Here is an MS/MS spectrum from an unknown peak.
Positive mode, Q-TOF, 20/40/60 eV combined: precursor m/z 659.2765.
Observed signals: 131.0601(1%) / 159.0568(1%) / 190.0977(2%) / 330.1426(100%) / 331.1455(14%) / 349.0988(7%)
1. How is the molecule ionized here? [2M+H]+
2. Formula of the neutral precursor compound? C18H17F2N3O
3. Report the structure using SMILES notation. CC(c1c(F)cccc1F)N(C)C(=O)Cc1c[nH]c2ncccc12
